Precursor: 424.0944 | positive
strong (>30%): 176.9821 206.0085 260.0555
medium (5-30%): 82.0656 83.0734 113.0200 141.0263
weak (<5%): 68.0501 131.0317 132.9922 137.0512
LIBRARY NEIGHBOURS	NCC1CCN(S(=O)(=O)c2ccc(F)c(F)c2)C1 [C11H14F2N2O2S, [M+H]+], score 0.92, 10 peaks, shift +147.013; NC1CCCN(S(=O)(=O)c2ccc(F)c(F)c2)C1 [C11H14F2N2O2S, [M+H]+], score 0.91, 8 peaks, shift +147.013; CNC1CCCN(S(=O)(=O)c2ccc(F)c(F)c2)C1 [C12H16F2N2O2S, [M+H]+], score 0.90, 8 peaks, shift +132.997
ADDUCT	[M+H]+
NEUTRAL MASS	423.0864
FORMULA	C19H16F3N3O3S
GROUPS	sulfonamide, benzene ring, piperidine, aryl fluoride
SMILES	c1cc(F)ccc1-c1noc(C2CCCN(S(=O)(=O)c3cc(F)cc(F)c3)C2)n1
NAME	1-(3,5-difluorobenzenesulfonyl)-3-[3-(4-fluorophenyl)-1,2,4-oxadiazol-5-yl]piperidine
INSTRUMENT	Bruker timsTOF Pro 2
COLLISION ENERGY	40 eV
CCS	191.0
